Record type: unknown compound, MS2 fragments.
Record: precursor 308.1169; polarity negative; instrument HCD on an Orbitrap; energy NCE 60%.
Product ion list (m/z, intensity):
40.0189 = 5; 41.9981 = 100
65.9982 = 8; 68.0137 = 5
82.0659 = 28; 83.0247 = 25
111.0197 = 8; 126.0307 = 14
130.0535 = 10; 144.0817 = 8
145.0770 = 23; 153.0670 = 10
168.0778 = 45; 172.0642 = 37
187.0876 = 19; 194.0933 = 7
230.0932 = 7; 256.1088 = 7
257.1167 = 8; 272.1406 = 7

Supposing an [M+Cl]- ion, M works out to 308.1169 - 34.9694 = 273.1475 Da.
My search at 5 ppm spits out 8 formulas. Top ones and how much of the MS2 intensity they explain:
C15H19N3O2 -0.8 ppm, 98%
C7H21ClFN7O -1.9 ppm, 27%
C8H19N9S -3.3 ppm, 27%
C8H16FN9O +4.8 ppm, 90%
Alternative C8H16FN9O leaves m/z 272.1406 unexplained; C15H19N3O2 annotates it as C15H18N3O2-.
Taking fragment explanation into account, C15H19N3O2 ranks highest (-0.8 ppm; RDBE 8).
So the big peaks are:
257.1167 C14H15N3O2-, loss of CH4Cl
168.0778 C7H10N3O2-, loss of C8H9Cl
153.0670 C7H9N2O2-, loss of C8H10ClN
126.0307 C4H4N3O2-, loss of C11H15Cl
111.0197 C4H3N2O2-, loss of C11H16ClN
83.0247 C3H3N2O-, loss of C12H16ClNO
41.9981 CNO-, loss of C14H19ClN2O; cyanate
Assign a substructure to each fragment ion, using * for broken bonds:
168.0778 *Nc1cc(=O)n(C(C)C)c(=O)[nH]1
153.0670 *c1cc(=O)n(C(C)C)c(=O)[nH]1
126.0307 *Nc1cc(=O)n(*)c(=O)[nH]1
111.0197 *c1cc(=O)n(*)c(=O)[nH]1
Identified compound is Mavacamten; C15H19N3O2; CC(Nc1cc(=O)n(C(C)C)c(=O)[nH]1)c1ccccc1
